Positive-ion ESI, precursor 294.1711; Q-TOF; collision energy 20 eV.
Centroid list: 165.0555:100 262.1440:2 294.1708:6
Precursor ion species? [M+H]+. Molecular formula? C16H23NO4. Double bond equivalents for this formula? 6. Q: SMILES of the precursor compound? COc1ccc(C(=O)NC2CCCCC2OC)c(OC)c1.
